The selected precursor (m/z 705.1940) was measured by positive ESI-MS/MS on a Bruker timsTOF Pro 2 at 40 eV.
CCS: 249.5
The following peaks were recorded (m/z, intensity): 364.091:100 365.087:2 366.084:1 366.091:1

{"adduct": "[2M+Na]+", "neutral_mass": "341.1021", "formula": "C12H18F3N3O3S", "rdbe": "4"}
